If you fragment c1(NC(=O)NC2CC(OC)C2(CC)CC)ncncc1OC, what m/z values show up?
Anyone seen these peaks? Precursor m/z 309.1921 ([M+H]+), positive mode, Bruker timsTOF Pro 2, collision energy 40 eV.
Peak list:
dominant (above 30% of base peak): m/z 126.0666
intermediate (5-30%): m/z 109.1020, 111.0433, 152.0460
minor (below 5%): m/z 81.0461, 81.0708, 83.0485, 109.0415, 137.0213
